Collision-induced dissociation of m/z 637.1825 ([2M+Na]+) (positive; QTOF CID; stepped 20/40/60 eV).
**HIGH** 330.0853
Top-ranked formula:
C17H13N3O3
Precursor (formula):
C34H26N6NaO6+
Which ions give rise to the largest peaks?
330.0853 C17H13N3NaO3+
